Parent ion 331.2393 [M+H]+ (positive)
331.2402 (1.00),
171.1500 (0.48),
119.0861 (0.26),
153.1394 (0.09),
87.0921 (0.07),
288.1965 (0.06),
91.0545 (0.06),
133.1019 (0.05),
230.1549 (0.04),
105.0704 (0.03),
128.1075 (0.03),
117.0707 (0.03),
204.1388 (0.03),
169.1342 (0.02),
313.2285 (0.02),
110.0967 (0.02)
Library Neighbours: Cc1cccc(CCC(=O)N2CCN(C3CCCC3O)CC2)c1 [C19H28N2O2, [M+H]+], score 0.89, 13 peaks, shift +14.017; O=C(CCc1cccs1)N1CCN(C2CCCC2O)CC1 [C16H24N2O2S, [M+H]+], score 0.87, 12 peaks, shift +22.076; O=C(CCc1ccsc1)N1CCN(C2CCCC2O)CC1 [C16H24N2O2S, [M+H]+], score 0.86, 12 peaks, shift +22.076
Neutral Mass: 330.2307
Candidate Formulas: C18H35O3P (-1.1 ppm), C13H30N8S (+1.8 ppm), C20H30N2O2 (+3.9 ppm), C10H28F2N8O2 (+5.1 ppm), C25H30 (-8.3 ppm); 13 CHNOPSFCl formulas within 10 ppm
Formula: C20H30N2O2
Groups: amide, alcohol, tertiary amine, benzene ring, piperazine
Smiles: C(=O)(CCc1ccc(CC)cc1)N1CCN(C2CCCC2O)CC1
Name: 3-(4-ethylphenyl)-1-[4-(2-hydroxycyclopentyl)piperazin-1-yl]propan-1-one
Instrument: Bruker timsTOF Pro 2
Collision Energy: stepped 20/40/60 eV
